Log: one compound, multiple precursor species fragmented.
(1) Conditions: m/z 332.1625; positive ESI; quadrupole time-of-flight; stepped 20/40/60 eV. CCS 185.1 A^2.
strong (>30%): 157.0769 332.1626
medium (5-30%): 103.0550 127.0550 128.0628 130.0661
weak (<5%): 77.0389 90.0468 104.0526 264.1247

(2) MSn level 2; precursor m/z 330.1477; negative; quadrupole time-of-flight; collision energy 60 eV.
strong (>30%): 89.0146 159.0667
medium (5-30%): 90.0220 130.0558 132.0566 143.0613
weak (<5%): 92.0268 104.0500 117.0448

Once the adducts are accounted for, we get 331.1552 from 332.1625 as [M+H]+; 331.1550 from 330.1477 as [M-H]-.
Formula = C18H17N7
Fragments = from the [M-H]- precursor, 159.0667 C8H7N4-, 143.0613 C9H7N2-
Smiles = c1cnn(-c2ccc(CNc3ccc4nnc(C5CC5)n4n3)cc2)c1
